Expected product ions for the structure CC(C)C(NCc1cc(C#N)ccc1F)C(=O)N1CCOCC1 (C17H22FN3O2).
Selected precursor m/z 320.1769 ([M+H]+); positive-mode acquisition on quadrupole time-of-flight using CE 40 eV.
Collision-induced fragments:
{205.1141, 32}[C12H14FN2+] {134.0408, 100}[C8H5FN+] {88.0763, 3}[C4H10NO+]
CCS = 178.1
